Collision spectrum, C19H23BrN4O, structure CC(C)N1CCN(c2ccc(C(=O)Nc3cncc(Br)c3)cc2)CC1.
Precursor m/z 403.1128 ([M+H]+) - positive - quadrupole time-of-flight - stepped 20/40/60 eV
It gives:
peaks <- data.frame(mz = c(403.1140, 189.1028, 231.1496, 361.0665, 146.0605, 318.0245, 119.0732, 105.0343, 120.0801, 160.0999),
  intensity = c(100, 75, 40, 8, 6, 5, 4, 3, 2, 2),
  ion = c("C19H24BrN4O+", "C11H13N2O+", "C14H19N2O+", "C16H18BrN4O+", "C9H8NO+", "C14H13BrN3O+", "C8H9N+", "C7H5O+", "C8H10N+", "C10H12N2+"))
Collision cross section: 205.7
